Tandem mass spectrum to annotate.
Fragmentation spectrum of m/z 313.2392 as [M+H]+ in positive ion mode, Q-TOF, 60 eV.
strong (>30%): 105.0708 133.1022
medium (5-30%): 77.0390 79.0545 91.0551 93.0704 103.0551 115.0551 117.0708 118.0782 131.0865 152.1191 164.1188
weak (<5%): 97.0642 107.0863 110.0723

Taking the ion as [M+H]+, the neutral mass is 313.2392 - 1.0073 = 312.2319 Da.
Note: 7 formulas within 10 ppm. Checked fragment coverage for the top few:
C19H28N4 +1.7 ppm, 100%
C16H29FN4O -2.0 ppm, 83%
C16H32N4S -9.1 ppm, 83%
C19H28N4 (+1.7 ppm, RDBE 8) gives the best fit to the product ions.
Observed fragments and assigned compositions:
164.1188 C9H14N3+, loss of C10H15N
152.1191 C8H14N3+, loss of C11H15N
133.1022 C10H13+, loss of C9H16N4
118.0782 C9H10+, loss of C10H19N4
117.0708 C9H9+, loss of C10H20N4
115.0551 C9H7+, loss of C10H22N4
105.0708 C8H9+, loss of C11H20N4
91.0551 C7H7+, loss of C12H22N4; benzyl/tropylium
77.0390 C6H5+, loss of C13H24N4; phenyl
For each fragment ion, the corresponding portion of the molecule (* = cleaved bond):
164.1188 *CCc1nnc2n1CCCCC2
152.1191 *Cc1nnc2n1CCCCC2
133.1022 *Cc1c(C)cc(C)cc1C
118.0782 *c1c(C)cc(C)cc1C
Taken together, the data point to Cc1cc(C)c(CNCCc2nnc3n2CCCCC3)c(C)c1 (C19H28N4).
